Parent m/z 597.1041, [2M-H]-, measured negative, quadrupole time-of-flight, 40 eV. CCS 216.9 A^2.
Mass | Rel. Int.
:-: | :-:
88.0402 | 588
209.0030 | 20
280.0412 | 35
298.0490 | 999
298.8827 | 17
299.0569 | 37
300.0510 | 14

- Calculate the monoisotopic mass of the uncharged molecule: 299.0561
- Deduce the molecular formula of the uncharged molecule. C13H14ClNO5
- Molecular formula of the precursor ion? C26H27Cl2N2O10-
- Name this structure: 2-[2-(8-chloro-2,3-dihydro-1,4-benzodioxin-6-yl)-N-methylacetamido]acetic acid
- Structure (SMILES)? CN(CC(=O)O)C(=O)Cc1cc(Cl)c2c(c1)OCCO2
